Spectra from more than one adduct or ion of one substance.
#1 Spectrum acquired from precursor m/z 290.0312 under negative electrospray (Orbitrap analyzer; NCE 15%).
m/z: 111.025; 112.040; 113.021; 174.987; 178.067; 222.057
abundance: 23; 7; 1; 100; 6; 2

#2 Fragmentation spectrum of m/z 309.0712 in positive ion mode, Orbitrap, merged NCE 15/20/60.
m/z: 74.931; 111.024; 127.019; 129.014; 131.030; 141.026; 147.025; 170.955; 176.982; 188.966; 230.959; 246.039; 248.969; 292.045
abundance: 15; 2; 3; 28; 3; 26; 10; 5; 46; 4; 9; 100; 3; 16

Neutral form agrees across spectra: 291.0385 from 290.0312 as [M-H]-; 291.0374 from 309.0712 as [M+NH4]+.
Determine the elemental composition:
C11H11F2NO4S
Which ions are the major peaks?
from the [M+NH4]+ precursor, 292.045 C11H12F2NO4S+; 246.039 C10H10F2NO2S+; 176.982 C6H3F2O2S+
Give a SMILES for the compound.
O=C(O)C1CCCN1S(=O)(=O)c1c(F)cccc1F
Substance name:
(2R)-1-(2,6-difluorobenzenesulfonyl)pyrrolidine-2-carboxylic acid
